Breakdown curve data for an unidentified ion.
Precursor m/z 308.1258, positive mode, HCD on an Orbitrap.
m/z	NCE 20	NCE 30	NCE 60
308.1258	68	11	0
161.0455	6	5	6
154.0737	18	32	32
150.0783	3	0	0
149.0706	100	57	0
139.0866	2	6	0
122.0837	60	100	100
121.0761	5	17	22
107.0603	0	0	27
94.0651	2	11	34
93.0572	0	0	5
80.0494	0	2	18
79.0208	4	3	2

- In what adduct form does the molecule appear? [M+H]+
- Peak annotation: 122.0837 C7H10N2+; 121.0761 C7H9N2+; 107.0603 C6H7N2+; 80.0494 C5H6N+
- Top-ranked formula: C15H13N7O
- What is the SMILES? CN(C)c1cc(-c2nc(-c3cnc4cnccn34)no2)ccn1
